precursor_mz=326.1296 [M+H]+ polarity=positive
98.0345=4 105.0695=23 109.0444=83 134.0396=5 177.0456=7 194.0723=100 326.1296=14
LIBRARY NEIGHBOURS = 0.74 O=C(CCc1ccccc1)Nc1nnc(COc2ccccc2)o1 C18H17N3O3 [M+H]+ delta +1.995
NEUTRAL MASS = 325.1227
FORMULA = C18H16FN3O2
SMILES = C(=O)(Cc1ccc(C)cc1)Nc1nnc(Cc2ccc(F)cc2)o1
INSTRUMENT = Orbitrap ID-X
COLLISION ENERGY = merged NCE 15/20/60
